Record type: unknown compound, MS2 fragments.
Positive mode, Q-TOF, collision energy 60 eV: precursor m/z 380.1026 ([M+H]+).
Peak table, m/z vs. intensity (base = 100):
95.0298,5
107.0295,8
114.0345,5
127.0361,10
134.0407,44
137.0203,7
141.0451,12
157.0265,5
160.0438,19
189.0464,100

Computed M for [M+H]+: 380.1026 - 1.0073 = 379.0953
Elemental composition C18H13F4N3O2 (+2.5 ppm, RDBE 12), picked from 138 formulas within 10 ppm.
The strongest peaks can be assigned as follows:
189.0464 C10H6FN2O+, loss of C8H8F3NO
157.0265 C8H4F3+, loss of C10H10FN3O2
141.0451 C9H5N2+, loss of C9H9F4NO2
137.0203 C8H3F2+, loss of C10H11F2N3O2
Cleavage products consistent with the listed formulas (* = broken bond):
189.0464 *C(=O)c1ccn(-c2ccccc2F)n1
157.0265 *CC(*)c1cc(F)c(F)c(F)c1
141.0451 *c1ccn(-c2ccccc2*)n1
These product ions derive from O=C(NC(CO)c1cc(F)c(F)c(F)c1)c1ccn(-c2ccccc2F)n1, molecular formula C18H13F4N3O2.
